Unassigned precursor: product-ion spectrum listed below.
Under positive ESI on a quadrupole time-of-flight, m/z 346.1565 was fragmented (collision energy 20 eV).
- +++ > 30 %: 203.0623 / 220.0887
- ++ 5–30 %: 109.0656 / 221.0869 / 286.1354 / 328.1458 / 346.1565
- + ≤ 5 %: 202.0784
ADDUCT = [M+H]+
FORMULA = C18H20FN3O3
SMILES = Cn1nc(C(=O)NC2(CC(=O)O)CCCC2)cc1-c1ccc(F)cc1
